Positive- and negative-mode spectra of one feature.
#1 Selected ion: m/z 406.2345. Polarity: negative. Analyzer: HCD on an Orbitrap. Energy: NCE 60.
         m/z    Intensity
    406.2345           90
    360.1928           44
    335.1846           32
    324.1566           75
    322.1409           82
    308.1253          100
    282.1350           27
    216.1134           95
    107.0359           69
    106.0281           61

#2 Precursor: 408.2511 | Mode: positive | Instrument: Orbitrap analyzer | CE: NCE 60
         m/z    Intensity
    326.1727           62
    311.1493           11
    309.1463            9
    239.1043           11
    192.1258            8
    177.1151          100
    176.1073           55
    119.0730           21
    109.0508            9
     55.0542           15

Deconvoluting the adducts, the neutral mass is 407.2418 from 406.2345 as [M-H]-, 407.2438 from 408.2511 as [M+H]+.
Formula: C22H29N7O
Fragments: from the [M-H]- precursor, 360.1928 C20H22N7-; 324.1566 C16H18N7O-; 322.1409 C16H16N7O-; 308.1253 C15H14N7O-
Class: Oxazinanes / Morpholines
Smiles: Cc1cc(N2CCOCC2)ccc1Nc1nc(NC2CCCCC2)c2[nH]cnc2n1
